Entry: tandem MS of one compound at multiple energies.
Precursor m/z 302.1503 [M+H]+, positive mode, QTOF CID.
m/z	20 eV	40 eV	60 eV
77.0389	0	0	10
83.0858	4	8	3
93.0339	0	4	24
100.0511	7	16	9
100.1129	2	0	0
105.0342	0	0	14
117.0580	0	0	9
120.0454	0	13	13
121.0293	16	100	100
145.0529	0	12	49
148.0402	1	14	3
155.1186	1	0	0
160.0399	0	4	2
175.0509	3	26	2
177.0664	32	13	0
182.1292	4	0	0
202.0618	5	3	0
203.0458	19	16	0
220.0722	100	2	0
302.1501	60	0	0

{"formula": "C16H19N3O3", "name": "N-cyclohexyl-2-[5-(2-hydroxyphenyl)-1,2,4-oxadiazol-3-yl]acetamide", "smiles": "c1ccc(O)c(-c2nc(CC(=O)NC3CCCCC3)no2)c1"}
